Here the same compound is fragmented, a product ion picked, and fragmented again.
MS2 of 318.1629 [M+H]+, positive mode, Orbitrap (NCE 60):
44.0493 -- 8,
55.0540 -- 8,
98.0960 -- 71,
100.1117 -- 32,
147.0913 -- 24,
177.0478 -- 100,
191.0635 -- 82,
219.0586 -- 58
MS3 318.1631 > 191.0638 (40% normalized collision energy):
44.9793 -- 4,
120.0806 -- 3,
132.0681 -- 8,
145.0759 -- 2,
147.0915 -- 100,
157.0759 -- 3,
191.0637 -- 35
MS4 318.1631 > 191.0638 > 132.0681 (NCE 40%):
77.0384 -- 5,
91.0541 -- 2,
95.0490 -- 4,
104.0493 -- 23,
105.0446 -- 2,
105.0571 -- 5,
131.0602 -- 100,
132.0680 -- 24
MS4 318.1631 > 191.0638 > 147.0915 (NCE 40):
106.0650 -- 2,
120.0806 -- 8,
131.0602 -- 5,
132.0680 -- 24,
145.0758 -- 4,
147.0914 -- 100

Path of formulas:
C17H24N3OS+ -(C7H13NO)-> C10H11N2S+ -(C2H3S)-> C8H8N2+
C17H24N3OS+ -(C7H13NO)-> C10H11N2S+ -(CS)-> C9H11N2+
Q: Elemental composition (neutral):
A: C17H23N3OS
Q: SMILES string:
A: Cc1cc2nc(SCC(=O)N3CCCCCC3)[nH]c2cc1C
